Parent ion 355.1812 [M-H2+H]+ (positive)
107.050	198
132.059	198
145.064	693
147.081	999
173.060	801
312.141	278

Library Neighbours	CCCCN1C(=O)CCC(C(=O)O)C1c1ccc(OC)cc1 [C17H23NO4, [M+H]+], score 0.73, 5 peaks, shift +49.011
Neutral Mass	356.1900
Formula	C21H25FN2O2
Fragments	173.060 C11H9O2+, 147.081 C10H11O+, 145.064 C10H9O+
Smiles	CN(C)CC(NC(=O)C1CCCc2c(O)cccc21)c1ccc(F)cc1
Instrument	Bruker timsTOF Pro 2
Collision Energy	40 eV
Ccs	190.6
